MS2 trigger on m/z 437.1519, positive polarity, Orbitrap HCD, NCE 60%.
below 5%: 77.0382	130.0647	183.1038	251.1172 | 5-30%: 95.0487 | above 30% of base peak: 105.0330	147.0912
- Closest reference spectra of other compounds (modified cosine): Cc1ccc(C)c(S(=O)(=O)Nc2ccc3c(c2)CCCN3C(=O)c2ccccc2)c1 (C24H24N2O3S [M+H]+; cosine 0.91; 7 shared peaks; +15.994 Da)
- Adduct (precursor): [M+H]+
- Molecular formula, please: C24H24N2O4S
- What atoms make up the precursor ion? C24H25N2O4S+
- What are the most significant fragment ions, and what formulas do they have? 147.0912 C9H11N2+, 130.0647 C9H8N+, 105.0330 C7H5O+, 95.0487 C6H7O+, 77.0382 C6H5+
- List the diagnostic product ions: 105.0330 = benzoyl; 77.0382 = phenyl
- Which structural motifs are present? amide, aniline nitrogen, sulfonamide, benzene ring
- SMILES: O=C(c1ccccc1)N1CCCc2cc(NS(=O)(=O)CCOc3ccccc3)ccc21
